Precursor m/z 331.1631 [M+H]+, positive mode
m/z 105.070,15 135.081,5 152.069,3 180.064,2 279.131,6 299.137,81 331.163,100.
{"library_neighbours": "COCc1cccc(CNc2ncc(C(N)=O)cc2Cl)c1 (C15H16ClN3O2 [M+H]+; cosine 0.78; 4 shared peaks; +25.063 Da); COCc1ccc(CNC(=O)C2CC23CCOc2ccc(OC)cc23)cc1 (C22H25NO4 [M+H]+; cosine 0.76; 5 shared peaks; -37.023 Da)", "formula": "C16H21F3N2O2", "fragments": "299.137 C15H18F3N2O+; 279.131 C15H17F2N2O+; 135.081 C9H11O+; 105.070 C8H9+", "groups": "amide, methoxy, tertiary amine, benzene ring, pyrrolidine, trifluoromethyl", "smiles": "C1(C(F)(F)F)CN(C)CC1C(=O)NCc1cccc(COC)c1", "instrument": "Bruker timsTOF Pro 2", "collision_energy": "20 eV", "ccs": "170.3"}
